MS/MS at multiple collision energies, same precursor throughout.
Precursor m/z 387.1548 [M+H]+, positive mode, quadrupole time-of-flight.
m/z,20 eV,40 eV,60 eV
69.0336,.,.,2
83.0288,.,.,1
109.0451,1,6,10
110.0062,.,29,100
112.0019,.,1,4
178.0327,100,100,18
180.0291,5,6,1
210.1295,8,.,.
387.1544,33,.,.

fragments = 178.0327 C9H8NOS+
formula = C21H23FN2O2S
smiles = Cc1oc(-c2cccs2)nc1CN(Cc1ccc(F)cc1)C1CCOCC1
name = N-[(4-fluorophenyl)methyl]-N-{[5-methyl-2-(thiophen-2-yl)-1,3-oxazol-4-yl]methyl}oxan-4-amine
